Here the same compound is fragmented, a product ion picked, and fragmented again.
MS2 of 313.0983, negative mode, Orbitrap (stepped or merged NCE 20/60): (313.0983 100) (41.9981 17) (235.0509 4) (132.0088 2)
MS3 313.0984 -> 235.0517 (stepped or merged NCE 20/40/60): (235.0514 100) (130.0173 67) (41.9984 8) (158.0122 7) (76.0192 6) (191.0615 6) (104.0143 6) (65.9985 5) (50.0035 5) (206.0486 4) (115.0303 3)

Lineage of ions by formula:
C20H13N2O2- -(C6H6)-> C14H7N2O2-
1. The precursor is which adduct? [M-H]-
2. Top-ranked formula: C20H14N2O2
3. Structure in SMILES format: O=C(Nc1ccc2nc(-c3ccccc3)oc2c1)c1ccccc1
